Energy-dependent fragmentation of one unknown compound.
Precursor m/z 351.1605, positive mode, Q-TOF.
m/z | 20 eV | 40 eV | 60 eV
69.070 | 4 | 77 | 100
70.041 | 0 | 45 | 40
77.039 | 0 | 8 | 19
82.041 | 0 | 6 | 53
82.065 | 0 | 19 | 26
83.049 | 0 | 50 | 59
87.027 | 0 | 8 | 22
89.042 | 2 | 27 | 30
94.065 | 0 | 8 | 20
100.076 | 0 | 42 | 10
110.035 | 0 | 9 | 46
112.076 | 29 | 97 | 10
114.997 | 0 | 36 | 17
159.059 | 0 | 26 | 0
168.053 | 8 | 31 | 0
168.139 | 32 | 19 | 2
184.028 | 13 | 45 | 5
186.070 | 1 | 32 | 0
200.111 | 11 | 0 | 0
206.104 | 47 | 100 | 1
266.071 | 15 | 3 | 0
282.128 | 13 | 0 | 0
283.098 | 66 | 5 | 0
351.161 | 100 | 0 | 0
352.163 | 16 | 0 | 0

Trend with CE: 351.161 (C15H23N6O2S+) dominant early, 69.070 (C5H9+) dominant late.
Question: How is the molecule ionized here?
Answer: [M+H]+
Question: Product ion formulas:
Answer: 283.098 C10H15N6O2S+, 282.128 C13H20N3O2S+, 266.071 C10H12N5O2S+, 200.111 C10H18NOS+, 186.070 C7H12N3OS+, 184.028 C5H6N5OS+, 168.139 C10H18NO+, 159.059 C6H11N2OS+
Question: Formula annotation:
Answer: C15H22N6O2S
Question: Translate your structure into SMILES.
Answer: C1(NC(=O)C(Sc2nnc(Cn3cncn3)o2)C(C)C)CCCC1
Question: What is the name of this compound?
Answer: N-cyclopentyl-3-methyl-2-({5-[(1H-1,2,4-triazol-1-yl)methyl]-1,3,4-oxadiazol-2-yl}sulfanyl)butanamide
